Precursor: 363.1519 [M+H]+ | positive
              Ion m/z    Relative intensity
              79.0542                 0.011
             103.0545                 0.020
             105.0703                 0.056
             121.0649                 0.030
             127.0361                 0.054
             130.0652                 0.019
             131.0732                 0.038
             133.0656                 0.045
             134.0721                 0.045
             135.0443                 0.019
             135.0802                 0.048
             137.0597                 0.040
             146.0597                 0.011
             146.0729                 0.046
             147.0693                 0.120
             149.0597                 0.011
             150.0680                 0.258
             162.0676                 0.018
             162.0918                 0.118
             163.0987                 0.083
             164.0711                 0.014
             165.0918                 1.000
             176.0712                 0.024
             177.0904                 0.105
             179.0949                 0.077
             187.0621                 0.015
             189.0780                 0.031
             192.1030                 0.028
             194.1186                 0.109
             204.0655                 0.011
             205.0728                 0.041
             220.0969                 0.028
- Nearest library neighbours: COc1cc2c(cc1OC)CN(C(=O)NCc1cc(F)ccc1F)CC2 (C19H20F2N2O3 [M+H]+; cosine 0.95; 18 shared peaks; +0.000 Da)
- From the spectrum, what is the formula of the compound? C19H20F2N2O3
- Structure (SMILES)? COc1cc2c(cc1OC)CN(C(=O)NCc1cc(F)cc(F)c1)CC2
- Which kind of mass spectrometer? Bruker timsTOF Pro 2
- Collision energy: 40 eV
- Collision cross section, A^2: 190.5
